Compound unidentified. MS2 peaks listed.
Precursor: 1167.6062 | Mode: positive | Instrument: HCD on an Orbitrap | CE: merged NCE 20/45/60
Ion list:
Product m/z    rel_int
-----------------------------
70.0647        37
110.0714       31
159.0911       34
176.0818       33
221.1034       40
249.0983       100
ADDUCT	[M+H]+
FORMULA	C56H78N16O12
SMILES	CCNC(=O)C1CCCN1C(=O)C(CCCN=C(N)N)NC(=O)C(CC(C)C)NC(=O)C(C)NC(=O)C(Cc1ccc(O)cc1)NC(=O)C(CO)NC(=O)C(Cc1c[nH]c2ccccc12)NC(=O)C(Cc1cnc[nH]1)NC(=O)C1CCC(=O)N1
NAME	Alarelin
